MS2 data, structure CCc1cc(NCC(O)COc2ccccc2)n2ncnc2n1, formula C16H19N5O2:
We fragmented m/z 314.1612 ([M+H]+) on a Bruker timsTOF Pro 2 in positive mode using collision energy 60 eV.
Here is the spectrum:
Mz 123.0695 Int 1.000, Mz 149.0799 Int 0.992, Mz 176.0942 Int 0.627, Mz 148.0748 Int 0.574, Mz 77.0391 Int 0.502, Mz 204.1250 Int 0.402, Mz 122.0717 Int 0.393, Mz 121.0610 Int 0.298
Ion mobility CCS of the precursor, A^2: 174.4
